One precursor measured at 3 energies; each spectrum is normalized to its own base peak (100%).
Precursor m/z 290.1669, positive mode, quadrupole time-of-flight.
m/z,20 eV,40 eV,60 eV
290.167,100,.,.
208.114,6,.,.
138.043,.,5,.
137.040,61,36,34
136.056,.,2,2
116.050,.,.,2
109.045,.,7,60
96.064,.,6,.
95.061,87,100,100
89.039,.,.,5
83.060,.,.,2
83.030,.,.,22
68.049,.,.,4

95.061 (C5H7N2+) becomes the base peak at high energy, while 290.167 (C16H21FN3O+) holds that role at low energy.
Anyone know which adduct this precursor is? [M+H]+. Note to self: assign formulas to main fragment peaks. 137.040 C8H6FO+, 109.045 C7H6F+, 95.061 C5H7N2+. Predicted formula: C16H20FN3O. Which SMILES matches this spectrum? CCCN(Cc1cnn(C)c1)C(=O)c1cccc(C)c1F. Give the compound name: 2-fluoro-3-methyl-N-[(1-methyl-1H-pyrazol-4-yl)methyl]-N-propylbenzamide.
